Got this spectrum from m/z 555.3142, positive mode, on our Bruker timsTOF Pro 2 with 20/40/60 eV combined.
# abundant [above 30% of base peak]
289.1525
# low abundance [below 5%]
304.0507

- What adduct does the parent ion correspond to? [2M+Na]+
- Neutral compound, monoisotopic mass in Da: 266.1630
- Determine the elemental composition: C14H22N2O3
